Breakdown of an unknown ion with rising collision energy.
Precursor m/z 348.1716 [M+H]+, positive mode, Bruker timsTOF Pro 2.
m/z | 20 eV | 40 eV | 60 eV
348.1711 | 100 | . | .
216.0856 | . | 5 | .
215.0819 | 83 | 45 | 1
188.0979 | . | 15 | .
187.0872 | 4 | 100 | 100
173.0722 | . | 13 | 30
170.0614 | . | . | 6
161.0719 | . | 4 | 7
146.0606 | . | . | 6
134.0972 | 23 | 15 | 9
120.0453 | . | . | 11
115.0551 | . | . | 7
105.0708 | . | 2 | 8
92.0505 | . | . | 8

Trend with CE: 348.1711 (C21H22N3O2+) dominant early, 187.0872 (C11H11N2O+) dominant late.
Assign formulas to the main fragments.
215.0819 C12H11N2O2+; 187.0872 C11H11N2O+; 173.0722 C10H9N2O+; 134.0972 C9H12N+
What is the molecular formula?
C21H21N3O2
Please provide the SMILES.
O=C(CCCc1nc2ccccc2c(=O)[nH]1)N1CCc2ccccc2C1
What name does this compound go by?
2-[4-oxo-4-(1,2,3,4-tetrahydroisoquinolin-2-yl)butyl]-3,4-dihydroquinazolin-4-one
